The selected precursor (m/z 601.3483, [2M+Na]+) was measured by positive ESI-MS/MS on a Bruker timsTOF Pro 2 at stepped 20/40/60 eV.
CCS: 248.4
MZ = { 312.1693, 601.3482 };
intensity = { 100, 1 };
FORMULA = C16H23N3O2
